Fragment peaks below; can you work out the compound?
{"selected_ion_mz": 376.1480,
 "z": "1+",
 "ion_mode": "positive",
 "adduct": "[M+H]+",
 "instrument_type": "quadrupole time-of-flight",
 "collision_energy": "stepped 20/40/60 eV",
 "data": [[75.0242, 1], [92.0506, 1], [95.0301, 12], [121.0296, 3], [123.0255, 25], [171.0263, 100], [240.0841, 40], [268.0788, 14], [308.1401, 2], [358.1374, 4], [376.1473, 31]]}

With [M+H]+ as the ion type, we get M = 376.1480 - 1.0073 = 375.1407.
Accurate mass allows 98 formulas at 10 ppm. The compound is C19H19F2N3O3 (+3.4 ppm, 11 rings plus double bonds).
The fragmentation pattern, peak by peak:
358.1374 C19H18F2N3O2+, loss of water (H2O)
268.0788 C13H12F2NO3+, loss of C6H8N2
240.0841 C12H12F2NO2+, loss of C7H8N2O
171.0263 C8H5F2O2+, loss of C11H15N3O
Possible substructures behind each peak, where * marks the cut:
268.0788 *C(=O)C1CCCN1C(=O)c1ccccc1OC(F)F
240.0841 *C1CCCN1C(=O)c1ccccc1OC(F)F
171.0263 *C(=O)c1ccccc1OC(F)F
Our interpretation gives 1-[2-(difluoromethoxy)benzoyl]-N-[(pyridin-2-yl)methyl]pyrrolidine-2-carboxamide (C19H19F2N3O3): O=C(NCc1ccccn1)C1CCCN1C(=O)c1ccccc1OC(F)F
WARNING: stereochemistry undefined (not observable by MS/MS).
